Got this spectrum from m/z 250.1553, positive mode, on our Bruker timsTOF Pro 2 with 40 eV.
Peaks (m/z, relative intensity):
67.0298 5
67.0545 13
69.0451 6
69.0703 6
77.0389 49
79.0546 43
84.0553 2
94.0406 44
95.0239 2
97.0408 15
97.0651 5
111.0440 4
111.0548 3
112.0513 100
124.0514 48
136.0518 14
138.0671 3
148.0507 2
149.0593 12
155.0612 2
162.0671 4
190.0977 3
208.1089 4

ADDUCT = [M+H]+
CANDIDATE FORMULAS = C13H19N3O2 (+1.2 ppm), C10H20FN3O3 (-3.4 ppm), C8H20ClN7 (+4.6 ppm), C11H24NO3P (-5.4 ppm), C12H24ClNO2 (-6.2 ppm)
FORMULA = C13H19N3O2
SMILES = CC(C)Oc1nccnc1N1CC2C(CO)C2C1
NAME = [(1R,5S,6R)-3-[3-(propan-2-yloxy)pyrazin-2-yl]-3-azabicyclo[3.1.0]hexan-6-yl]methanol
